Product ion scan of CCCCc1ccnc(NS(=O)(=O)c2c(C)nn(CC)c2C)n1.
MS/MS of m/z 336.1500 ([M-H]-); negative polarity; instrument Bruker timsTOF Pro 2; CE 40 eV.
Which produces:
148.088 (int. 100), 150.103 (int. 90), 92.025 (int. 52), 336.147 (int. 23), 149.096 (int. 17), 227.060 (int. 6)
Collision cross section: 179.5
